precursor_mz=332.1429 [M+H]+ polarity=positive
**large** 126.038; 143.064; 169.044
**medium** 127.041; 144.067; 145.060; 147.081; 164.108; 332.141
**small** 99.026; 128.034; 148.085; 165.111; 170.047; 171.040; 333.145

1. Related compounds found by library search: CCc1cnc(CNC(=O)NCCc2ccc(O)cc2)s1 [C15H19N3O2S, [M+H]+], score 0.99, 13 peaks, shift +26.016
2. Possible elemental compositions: C17H21N3O2S (+0.5 ppm), C12H16F3N7O (-3.7 ppm), C15H26NO3PS (-4.5 ppm), C10H18FN9OS (+5.2 ppm), C13H22F4NO2P (+9.6 ppm); 53 CHNOPSFCl formulas within 10 ppm
3. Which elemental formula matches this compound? C17H21N3O2S
4. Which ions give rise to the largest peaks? 169.044 C7H9N2OS+, 143.064 C6H11N2S+, 126.038 C6H8NS+
5. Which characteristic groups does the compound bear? urea, benzene ring, thiazole
6. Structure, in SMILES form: CCc1cnc(CNC(=O)NCCc2ccc3c(c2)CCO3)s1
7. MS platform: Bruker timsTOF Pro 2
8. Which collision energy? 20 eV
9. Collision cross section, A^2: 170.3
